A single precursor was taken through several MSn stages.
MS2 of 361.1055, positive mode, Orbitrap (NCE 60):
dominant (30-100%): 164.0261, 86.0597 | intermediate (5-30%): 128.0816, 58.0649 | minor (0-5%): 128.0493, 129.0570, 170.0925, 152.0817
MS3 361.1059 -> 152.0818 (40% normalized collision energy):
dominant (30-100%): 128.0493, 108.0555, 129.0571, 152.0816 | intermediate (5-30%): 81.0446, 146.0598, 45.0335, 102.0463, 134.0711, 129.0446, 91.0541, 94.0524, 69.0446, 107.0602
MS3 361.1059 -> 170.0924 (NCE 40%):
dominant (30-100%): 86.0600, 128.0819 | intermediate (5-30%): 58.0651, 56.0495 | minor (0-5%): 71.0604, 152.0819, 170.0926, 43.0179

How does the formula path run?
C17H18ClN4O3+ -(C10H8ClNO2)-> C7H10N3O+
C17H18ClN4O3+ -(C10H6ClNO)-> C7H12N3O2+
{"adduct": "[M+H]+", "formula": "C17H17ClN4O3", "smiles": "Cc1nc(C2CN(C(=O)Cc3c[nH]c4ccc(Cl)cc34)CCO2)no1"}
